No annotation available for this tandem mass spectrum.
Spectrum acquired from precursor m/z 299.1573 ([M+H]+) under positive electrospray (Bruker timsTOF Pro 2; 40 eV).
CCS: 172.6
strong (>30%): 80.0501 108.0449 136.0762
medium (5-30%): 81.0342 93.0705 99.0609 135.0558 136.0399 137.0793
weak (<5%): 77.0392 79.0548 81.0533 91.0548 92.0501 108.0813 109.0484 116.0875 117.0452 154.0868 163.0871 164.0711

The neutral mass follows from [M+H]+ as 299.1573 - 1.0073 = 298.1500 Da.
Candidate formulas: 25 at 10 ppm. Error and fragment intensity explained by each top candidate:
C10H18N8O3 -0.5 ppm, 92%
C15H20F2N2O2 +2.5 ppm, 96%
C15H23FN2OS -5.0 ppm, 91%
C14H22N2O5 -9.6 ppm, 91%
The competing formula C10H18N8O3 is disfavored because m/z 99.0609, explained by C15H20F2N2O2 as C6H8F+, is not a subformula ion of it.
C15H20F2N2O2 (+2.5 ppm, RDBE 6) gives the best fit to the product ions.
Taking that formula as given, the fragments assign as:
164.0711 C9H10NO2+, loss of C6H11F2N
136.0762 C8H10NO+, loss of C7H11F2NO
136.0399 C7H6NO2+, loss of C8H15F2N
135.0558 C7H7N2O+, loss of C8H14F2O
116.0875 C6H11FN+, loss of C9H10FNO2
108.0813 C7H10N+, loss of C8H11F2NO2
108.0449 C6H6NO+, loss of C9H15F2NO
99.0609 C6H8F+, loss of C9H13FN2O2
Parts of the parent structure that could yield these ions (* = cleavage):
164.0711 *C(=O)Cc1cccc(OCC)n1
136.0762 *Cc1cccc(OCC)n1
136.0399 *Oc1cccc(CC(*)=O)n1
135.0558 *NC(=O)Cc1cccc(*)n1
Pretty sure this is CCOc1cccc(CC(=O)NC2CCCC(F)(F)C2)n1 - formula checks out as C15H20F2N2O2.
